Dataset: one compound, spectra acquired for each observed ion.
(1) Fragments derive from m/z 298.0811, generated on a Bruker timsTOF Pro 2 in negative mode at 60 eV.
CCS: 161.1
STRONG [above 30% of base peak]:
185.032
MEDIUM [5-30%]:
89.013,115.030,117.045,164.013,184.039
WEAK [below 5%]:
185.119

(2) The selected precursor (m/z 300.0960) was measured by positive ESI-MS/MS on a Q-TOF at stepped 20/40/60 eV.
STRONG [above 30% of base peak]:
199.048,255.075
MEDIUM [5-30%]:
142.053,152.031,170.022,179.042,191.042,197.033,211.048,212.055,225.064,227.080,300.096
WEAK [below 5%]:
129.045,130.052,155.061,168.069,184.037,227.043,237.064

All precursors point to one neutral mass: 299.0884 from 298.0811 as [M-H]-; 299.0887 from 300.0960 as [M+H]+.
{"formula": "C13H12F3N3O2", "fragments": "from the [M-H]- precursor, 185.032 C8H4F3N2-; 184.039 C11H6NO2-; 117.045 C7H5N2-; 115.030 C7H3N2-", "smiles": "N#Cc1ccc(N2CCOC(C(N)=O)C2)cc1C(F)(F)F"}
